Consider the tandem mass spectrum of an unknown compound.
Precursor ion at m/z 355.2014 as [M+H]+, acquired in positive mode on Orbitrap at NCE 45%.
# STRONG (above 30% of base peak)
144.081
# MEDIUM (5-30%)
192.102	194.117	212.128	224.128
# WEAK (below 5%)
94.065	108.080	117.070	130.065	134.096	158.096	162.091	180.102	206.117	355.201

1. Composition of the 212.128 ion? C11H18NO3+
2. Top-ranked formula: C21H26N2O3
3. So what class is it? Alkaloids and derivatives / Yohimbine alkaloids
4. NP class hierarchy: Alkaloids > Tryptophan alkaloids
5. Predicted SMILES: COC(=O)C1C(O)CCC2CN3CCc4c([nH]c5ccccc45)C3CC21
